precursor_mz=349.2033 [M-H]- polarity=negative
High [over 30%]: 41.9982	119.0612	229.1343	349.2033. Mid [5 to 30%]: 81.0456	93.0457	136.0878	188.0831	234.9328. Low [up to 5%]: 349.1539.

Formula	C21H26N4O
Fragments	229.1343 C14H17N2O-; 136.0878 C7H10N3-; 119.0612 C7H7N2-; 81.0456 C4H5N2-; 41.9982 CNO-
Rdbe	11
Smiles	O=C(NC1CCc2nc[nH]c2C1)NC1C2CCC1Cc1ccccc1C2
Name	1-(4,5,6,7-tetrahydro-1H-1,3-benzodiazol-5-yl)-3-{tricyclo[8.2.1.0,3,8]trideca-3,5,7-trien-13-yl}urea
Instrument	Orbitrap ID-X
Collision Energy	NCE 20/30/60 merged
